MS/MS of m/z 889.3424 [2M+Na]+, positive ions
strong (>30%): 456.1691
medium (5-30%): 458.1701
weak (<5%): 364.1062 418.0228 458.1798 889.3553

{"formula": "C20H27N5O4S", "instrument": "Bruker timsTOF Pro 2", "collision_energy": "stepped 20/40/60 eV", "ccs": "280.2"}
